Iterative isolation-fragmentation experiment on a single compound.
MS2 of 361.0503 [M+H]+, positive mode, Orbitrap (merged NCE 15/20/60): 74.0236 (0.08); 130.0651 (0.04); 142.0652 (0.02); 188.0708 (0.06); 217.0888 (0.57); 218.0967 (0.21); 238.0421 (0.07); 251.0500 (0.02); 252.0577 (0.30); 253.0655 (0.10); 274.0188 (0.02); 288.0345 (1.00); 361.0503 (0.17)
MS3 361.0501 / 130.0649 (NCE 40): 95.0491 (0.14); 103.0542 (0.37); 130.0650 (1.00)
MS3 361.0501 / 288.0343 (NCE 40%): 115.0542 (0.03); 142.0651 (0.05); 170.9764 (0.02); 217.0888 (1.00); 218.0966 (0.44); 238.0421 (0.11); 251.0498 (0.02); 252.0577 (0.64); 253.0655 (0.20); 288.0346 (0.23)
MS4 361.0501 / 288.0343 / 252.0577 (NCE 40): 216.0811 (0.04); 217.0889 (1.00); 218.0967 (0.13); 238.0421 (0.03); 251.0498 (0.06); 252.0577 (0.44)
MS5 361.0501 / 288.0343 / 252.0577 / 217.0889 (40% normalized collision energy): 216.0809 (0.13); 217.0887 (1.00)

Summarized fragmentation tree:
C18H15Cl2N2O2+, minus C9H7Cl2NO2 gives C9H8N+
C18H15Cl2N2O2+, minus C2H3NO2 gives C16H12Cl2N+, minus ClH gives C16H11ClN+, minus Cl gives C16H11N+
Q: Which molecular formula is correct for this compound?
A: C18H14Cl2N2O2
Q: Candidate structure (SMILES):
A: O=C(O)C1Cc2c([nH]c3ccccc23)C(c2ccc(Cl)cc2Cl)N1
Q: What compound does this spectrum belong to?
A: GNF-Pf-4188
